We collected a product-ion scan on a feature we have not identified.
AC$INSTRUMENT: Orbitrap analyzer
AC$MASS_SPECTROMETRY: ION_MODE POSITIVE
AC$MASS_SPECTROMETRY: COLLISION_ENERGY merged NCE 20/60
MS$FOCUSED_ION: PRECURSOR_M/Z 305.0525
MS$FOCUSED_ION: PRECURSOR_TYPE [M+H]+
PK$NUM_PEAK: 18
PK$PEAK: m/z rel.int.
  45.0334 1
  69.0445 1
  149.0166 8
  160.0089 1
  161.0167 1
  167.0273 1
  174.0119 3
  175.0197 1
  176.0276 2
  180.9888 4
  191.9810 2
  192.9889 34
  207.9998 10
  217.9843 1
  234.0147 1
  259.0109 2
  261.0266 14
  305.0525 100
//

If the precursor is [M+H]+, then M = 305.0525 - 1.0073 = 304.0452 Da.
Mass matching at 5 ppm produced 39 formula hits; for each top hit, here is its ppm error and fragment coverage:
C13H12N4OS2 -0.1 ppm, 99%
C7H11F3N4O4S -0.3 ppm, 89%
C9H9FN4O7 -1.0 ppm, 79%
C12H14ClFN2O2S +1.2 ppm, 80%
C9H15ClF2N2O3S -2.5 ppm, 80%
Selected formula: C13H12N4OS2 (error -0.1 ppm, RDBE 10).
Peak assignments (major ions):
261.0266 C11H9N4S2+, loss of C2H4O
149.0166 C7H5N2S+, loss of C6H8N2OS
The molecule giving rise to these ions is c1cc2nsnc2cc1-c1csc(N2CCOCC2)n1 (C13H12N4OS2).
